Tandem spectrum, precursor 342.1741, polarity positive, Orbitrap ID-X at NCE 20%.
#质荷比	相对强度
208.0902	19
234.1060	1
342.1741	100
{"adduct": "[M+H]+", "formula": "C18H23N5S", "groups": "tertiary amine, thioether, pyridine, piperazine, pyrimidine", "smiles": "CSc1nc(C2CC2)cc(N2CCN(Cc3ccccn3)CC2)n1"}
